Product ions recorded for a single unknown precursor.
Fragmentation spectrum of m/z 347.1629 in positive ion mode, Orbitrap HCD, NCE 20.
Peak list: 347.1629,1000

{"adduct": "[M+H]+", "precursor_ion": "C18H24ClN4O+", "formula": "C18H23ClN4O", "groups": "pyridine; piperidine; aryl chloride", "smiles": "CC(C)(C)c1ccc(=O)n(C2CCN(c3ccncc3Cl)CC2)n1"}
